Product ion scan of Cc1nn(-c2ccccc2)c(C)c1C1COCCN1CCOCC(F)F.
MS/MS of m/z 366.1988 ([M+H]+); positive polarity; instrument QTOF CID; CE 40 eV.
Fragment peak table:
mz[70.0653] = 14 [C4H8N+]
mz[109.0462] = 5 [C4H7F2O+]
mz[118.0655] = 13
mz[143.0734] = 3
mz[144.0806] = 2
mz[152.0887] = 43 [C6H12F2NO+]
mz[158.0967] = 2
mz[173.1077] = 6 [C11H13N2+]
mz[174.0967] = 3
mz[185.1082] = 9
mz[194.0991] = 2 [C8H14F2NO2+]
mz[197.1080] = 2
mz[199.1237] = 58
mz[215.1185] = 100
mz[226.1342] = 2 [C14H16N3+]
